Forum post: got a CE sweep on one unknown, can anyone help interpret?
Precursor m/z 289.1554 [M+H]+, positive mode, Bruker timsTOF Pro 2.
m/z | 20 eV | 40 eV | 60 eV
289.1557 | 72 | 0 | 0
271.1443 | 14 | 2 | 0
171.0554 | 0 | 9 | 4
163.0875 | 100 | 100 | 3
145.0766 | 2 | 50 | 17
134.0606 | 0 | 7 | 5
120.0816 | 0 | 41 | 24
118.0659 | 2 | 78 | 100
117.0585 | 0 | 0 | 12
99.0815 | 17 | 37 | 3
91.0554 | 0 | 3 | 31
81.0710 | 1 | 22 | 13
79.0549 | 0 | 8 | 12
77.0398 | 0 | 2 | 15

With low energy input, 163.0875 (C9H11N2O+) is the prominent product ion; with high energy input, 118.0659 (C8H8N+) is.
1. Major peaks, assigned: 271.1443 C16H19N2O2+; 163.0875 C9H11N2O+; 145.0766 C9H9N2+; 120.0816 C8H10N+; 118.0659 C8H8N+; 117.0585 C8H7N+; 99.0815 C6H11O+; 91.0554 C7H7+
2. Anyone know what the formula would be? C16H20N2O3
3. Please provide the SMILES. CC1CCOC(C(=O)N2CCNC(=O)c3ccccc32)C1
